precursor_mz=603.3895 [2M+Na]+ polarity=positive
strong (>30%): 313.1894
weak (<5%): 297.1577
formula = C17H26N2O2
instrument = Bruker timsTOF Pro 2
collision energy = 60 eV
ccs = 247.6
